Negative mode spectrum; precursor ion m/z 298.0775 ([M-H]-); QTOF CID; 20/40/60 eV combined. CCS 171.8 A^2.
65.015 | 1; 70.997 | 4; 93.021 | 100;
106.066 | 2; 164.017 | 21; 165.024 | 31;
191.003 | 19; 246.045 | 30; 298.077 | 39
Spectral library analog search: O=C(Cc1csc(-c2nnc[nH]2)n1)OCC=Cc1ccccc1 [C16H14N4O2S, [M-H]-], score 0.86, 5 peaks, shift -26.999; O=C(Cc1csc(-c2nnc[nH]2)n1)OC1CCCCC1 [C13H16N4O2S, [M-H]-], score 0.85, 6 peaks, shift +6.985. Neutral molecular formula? C14H13N5OS. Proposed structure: C#CCN(CC#CC)C(=O)Cc1csc(-c2nnc[nH]2)n1.
